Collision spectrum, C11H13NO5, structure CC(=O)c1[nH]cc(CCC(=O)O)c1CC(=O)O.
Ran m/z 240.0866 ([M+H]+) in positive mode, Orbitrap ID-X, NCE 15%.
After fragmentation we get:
138.055 / 0.107 = C7H8NO2+
152.071 / 0.369 = C8H10NO2+
180.066 / 0.156 = C9H10NO3+
194.081 / 1.000 = C10H12NO3+
222.076 / 0.318 = C11H12NO4+
